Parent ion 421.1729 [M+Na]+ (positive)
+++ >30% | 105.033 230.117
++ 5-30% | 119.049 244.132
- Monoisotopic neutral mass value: 398.1842
- Formulas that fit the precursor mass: C20H28F2N2O2S (-0.7 ppm), C17H27ClN6O3 (+0.9 ppm), C22H26N2O5 (-1.2 ppm); 45 CHNOPSFCl formulas within 5 ppm
- Proposed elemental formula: C22H26N2O5
- Which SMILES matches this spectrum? COCCCn1c(C2CCCCC2)nc2oc3cc(OC)ccc3c(=O)c2c1=O
- MS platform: Orbitrap ID-X
- Energy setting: NCE 60
